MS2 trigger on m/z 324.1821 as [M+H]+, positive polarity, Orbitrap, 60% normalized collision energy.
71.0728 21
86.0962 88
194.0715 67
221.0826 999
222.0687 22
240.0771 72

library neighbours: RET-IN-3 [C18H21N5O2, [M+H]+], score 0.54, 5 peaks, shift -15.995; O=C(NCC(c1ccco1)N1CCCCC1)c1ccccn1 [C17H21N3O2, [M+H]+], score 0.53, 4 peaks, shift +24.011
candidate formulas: C18H21N5O (+0.7 ppm), C15H30FNOS2 (-1.4 ppm), C10H25N7O3S (+2.7 ppm), C16H26N3O2P (-4.5 ppm); 11 CHNOPSFCl formulas within 5 ppm
formula: C18H21N5O
fragments: 221.0826 C13H9N4+, 194.0715 C12H8N3+, 86.0962 C5H12N+
smiles: CC(CN(C)C)NC(=O)c1cccc2[nH]c(-c3ccncc3)nc12
